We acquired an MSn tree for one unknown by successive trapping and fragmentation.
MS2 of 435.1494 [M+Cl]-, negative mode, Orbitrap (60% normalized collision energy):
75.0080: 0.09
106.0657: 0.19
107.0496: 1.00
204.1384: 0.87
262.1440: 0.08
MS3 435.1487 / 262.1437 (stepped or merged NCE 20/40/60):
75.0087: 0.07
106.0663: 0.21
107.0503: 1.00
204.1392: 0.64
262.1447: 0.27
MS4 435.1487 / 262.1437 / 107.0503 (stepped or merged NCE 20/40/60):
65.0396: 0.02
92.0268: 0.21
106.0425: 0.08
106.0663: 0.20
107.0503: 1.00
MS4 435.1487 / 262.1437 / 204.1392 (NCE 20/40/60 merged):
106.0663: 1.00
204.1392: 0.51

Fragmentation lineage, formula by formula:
C22H25ClFN2O4-, minus C7H5ClFNO gives C15H20NO3-, minus C8H13NO2 gives C7H7O-
C22H25ClFN2O4-, minus C7H5ClFNO gives C15H20NO3-, minus C2H2O2 gives C13H18NO-
- Provide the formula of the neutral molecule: C22H25FN2O4
- Enter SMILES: Cc1cccc(OCC(=O)NC2CCCC(OC(=O)Nc3ccc(F)cc3)C2)c1
